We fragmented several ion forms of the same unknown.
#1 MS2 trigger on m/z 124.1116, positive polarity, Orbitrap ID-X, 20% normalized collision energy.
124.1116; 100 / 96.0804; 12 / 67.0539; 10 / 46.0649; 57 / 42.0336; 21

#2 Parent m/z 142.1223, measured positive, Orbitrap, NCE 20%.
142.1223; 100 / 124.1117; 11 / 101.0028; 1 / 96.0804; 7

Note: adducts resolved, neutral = 141.1149 from 124.1116 as [M+H-H2O]+, 141.1150 from 142.1223 as [M+H]+.
- MolecularFormula: C8H15NO
- Peak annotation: from the [M+H-H2O]+ precursor, 96.0804 C6H10N+; 67.0539 C5H7+; 42.0336 C2H4N+
- Any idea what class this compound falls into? Alkaloids and derivatives / Tropane alkaloids
- Which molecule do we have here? Tropine
- Tentative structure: C1C(O)CC2CCC1N2C
